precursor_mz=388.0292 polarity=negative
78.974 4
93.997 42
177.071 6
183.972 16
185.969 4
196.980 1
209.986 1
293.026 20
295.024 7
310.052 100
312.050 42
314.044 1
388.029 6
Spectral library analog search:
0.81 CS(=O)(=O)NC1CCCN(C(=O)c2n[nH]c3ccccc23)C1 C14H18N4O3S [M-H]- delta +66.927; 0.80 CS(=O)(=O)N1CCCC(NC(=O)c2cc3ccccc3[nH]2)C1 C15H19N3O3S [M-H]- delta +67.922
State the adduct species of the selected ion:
[M-H]-
Which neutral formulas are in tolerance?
C15H17Cl2N3O3S (-0.7 ppm), C11H15ClF6NO3P (-4.5 ppm), C12H12ClF4N3O5 (-9.5 ppm); 192 CHNOPSFCl formulas within 10 ppm
Anyone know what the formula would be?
C15H17Cl2N3O3S
Functional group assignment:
amide, sulfonamide, benzene ring, indole, piperidine, aryl chloride
Candidate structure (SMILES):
CS(=O)(=O)NC1CCN(C(=O)c2[nH]c3ccc(Cl)cc3c2Cl)CC1
Instrument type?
Bruker timsTOF Pro 2
Collision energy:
40 eV
CCS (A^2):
184.2
